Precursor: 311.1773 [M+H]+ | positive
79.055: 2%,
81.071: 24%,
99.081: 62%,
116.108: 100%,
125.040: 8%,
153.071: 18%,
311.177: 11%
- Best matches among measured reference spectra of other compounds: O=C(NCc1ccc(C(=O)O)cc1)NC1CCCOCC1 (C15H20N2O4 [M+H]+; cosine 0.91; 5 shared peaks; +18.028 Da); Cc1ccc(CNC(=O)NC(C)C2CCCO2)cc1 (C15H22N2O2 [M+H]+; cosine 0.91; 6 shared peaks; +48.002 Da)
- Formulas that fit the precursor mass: C16H23FN2O3 (+2.4 ppm), C14H25F3N2S (+3.1 ppm), C9H20F2N8O2 (+7.4 ppm), C11H26N4O4S (+8.2 ppm); 25 CHNOPSFCl formulas within 10 ppm
- Which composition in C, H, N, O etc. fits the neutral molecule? C16H23FN2O3
- Structure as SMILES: CCOc1ccc(CNC(=O)NC2CCCOCC2)cc1F
- Compound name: 3-[(4-ethoxy-3-fluorophenyl)methyl]-1-(oxepan-4-yl)urea
- Instrument: Bruker timsTOF Pro 2
- Energy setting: 20 eV
- Collision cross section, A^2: 174.1
